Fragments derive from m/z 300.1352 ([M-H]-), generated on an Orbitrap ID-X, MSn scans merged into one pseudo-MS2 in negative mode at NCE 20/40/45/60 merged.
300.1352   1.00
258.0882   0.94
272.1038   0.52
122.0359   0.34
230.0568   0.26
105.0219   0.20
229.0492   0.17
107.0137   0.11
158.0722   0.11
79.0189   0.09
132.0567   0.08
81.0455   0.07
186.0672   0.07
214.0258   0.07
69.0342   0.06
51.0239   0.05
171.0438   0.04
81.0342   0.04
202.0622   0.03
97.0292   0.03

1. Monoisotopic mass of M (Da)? 301.1426
2. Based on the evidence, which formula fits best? C16H19N3O3
3. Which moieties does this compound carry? amide, benzene ring, pyrazole
4. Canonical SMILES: Cc1cc(NC(=O)c2ccc3c(c2)OCCO3)n(C(C)C)n1
